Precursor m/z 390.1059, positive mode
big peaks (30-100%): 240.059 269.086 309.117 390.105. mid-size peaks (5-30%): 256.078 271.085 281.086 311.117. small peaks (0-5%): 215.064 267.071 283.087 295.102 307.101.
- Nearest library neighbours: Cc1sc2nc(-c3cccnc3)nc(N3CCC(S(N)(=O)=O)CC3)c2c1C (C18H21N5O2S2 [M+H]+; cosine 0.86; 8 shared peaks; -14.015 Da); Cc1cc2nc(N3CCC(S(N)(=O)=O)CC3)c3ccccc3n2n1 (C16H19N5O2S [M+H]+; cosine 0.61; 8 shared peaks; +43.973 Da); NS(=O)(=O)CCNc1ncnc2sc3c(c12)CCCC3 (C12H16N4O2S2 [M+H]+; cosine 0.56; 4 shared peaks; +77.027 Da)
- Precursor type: [M+H]+
- Neutral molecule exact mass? 389.0980
- From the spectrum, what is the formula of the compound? C17H19N5O2S2
- Key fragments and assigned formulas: 309.117 C17H17N4S+, 307.101 C17H15N4S+, 281.086 C15H13N4S+, 269.086 C14H13N4S+, 267.071 C14H11N4S+, 240.059 C13H10N3S+
- Assigned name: 1-[5,6-dimethyl-2-(pyridin-3-yl)thieno[2,3-d]pyrimidin-4-yl]pyrrolidine-3-sulfonamide
- Tentative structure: c1(-c2nc(N3CCC(S(N)(=O)=O)C3)c3c(C)c(C)sc3n2)cccnc1
- Instrument: Bruker timsTOF Pro 2
- Collision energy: 40 eV
- Collision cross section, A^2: 188.1
